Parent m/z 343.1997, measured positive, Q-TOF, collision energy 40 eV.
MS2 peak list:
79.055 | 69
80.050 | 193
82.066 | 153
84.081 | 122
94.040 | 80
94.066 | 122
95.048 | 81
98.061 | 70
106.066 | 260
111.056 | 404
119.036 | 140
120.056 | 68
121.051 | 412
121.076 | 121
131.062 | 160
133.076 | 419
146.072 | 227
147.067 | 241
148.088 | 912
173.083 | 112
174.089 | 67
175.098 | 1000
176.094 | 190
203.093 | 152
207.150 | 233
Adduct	[M+H]+
Candidate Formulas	C13H23FN8O2 (-1.1 ppm), C16H22N8O (+2.2 ppm), C14H27N6O2P (-2.6 ppm), C14H32FN2O2PS (+5.3 ppm), C17H27FN2O4 (-8.9 ppm); 35 CHNOPSFCl formulas within 10 ppm
Formula	C16H22N8O
Diagnostic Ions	84.081 = tetrahydropyridinium (piperidine type)
Rdbe	10
Name	N-(2-cyano-2-methylethyl)-N-ethyl-1-{[1,2,3,4]tetrazolo[1,5-a]pyrazin-5-yl}piperidine-4-carboxamide
Smiles	CCN(CC(C)C#N)C(=O)C1CCN(c2cncc3nnnn23)CC1
